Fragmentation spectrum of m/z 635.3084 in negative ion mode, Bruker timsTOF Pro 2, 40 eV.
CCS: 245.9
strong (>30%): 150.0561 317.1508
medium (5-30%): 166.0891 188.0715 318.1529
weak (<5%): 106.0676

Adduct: [2M-H]-
Formula: C17H22N2O4
Precursor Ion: C34H43N4O8-
Smiles: Cc1ccc(C(=O)O)cc1NC(=O)CCC(=O)NC1CCCC1
